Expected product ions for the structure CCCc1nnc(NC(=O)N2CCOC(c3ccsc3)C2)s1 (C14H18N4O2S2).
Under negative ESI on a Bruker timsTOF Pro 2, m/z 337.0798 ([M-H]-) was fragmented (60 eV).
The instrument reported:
111.027  100
138.039  63
110.991  44
123.015  37
136.023  34
236.050  17
96.005  13
124.051  11
168.049  11
82.996  9
109.011  8
139.022  4
CCS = 186.5
